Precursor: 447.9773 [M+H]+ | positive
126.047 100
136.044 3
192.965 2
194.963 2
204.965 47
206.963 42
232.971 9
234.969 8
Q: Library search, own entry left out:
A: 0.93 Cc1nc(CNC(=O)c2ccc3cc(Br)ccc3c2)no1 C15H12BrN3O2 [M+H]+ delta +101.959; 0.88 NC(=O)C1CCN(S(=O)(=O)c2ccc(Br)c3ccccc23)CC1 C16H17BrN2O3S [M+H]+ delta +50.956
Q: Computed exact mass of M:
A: 446.9689
Q: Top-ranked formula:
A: C18H11BrFN3O3S
Q: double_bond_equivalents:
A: 14
Q: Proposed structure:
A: Fc1ccc(-c2nnc(NS(=O)(=O)c3ccc4cc(Br)ccc4c3)o2)cc1
Q: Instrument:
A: Bruker timsTOF Pro 2
Q: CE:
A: 60 eV
Q: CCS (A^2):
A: 198.1
